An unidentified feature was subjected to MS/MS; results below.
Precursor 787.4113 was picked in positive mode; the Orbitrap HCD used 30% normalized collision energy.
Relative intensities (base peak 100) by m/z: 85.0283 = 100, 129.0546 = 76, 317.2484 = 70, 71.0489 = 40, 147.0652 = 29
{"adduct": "[M+H]+", "precursor_ion": "C39H63O16+", "fragments": "317.2484 C21H33O2+, 147.0652 C6H11O4+, 129.0546 C6H9O3+, 85.0283 C4H5O2+, 71.0489 C4H7O+", "formula": "C39H62O16", "class": "Steroidal glycosides", "smiles": "CC(=O)C1=CCC2C3CCC4CC(OC5OC(CO)C(OC6OC(C)C(O)C(O)C6O)C(O)C5OC5OC(CO)C(O)C(O)C5O)CCC4(C)C3CCC12C"}
